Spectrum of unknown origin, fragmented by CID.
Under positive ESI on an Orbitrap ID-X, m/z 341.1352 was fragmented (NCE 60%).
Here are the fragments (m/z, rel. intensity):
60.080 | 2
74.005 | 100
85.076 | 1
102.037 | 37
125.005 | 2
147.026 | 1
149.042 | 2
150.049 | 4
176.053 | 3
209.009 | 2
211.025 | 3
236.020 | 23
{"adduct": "[M+H]+", "neutral_mass": "340.1279", "precursor_ion": "C16H25N2O2S2+", "fragments": "236.020 C11H10NOS2+; 176.053 C10H10NS+; 150.049 C9H10S+; 102.037 C4H8NS+; 74.005 C2H4NS+", "formula": "C16H24N2O2S2", "rdbe": "6", "groups": "ester, aniline nitrogen, thiophene", "smiles": "CCOC(=O)c1c(NC(=S)N(C)CC)sc2c1C(C)CCC2"}
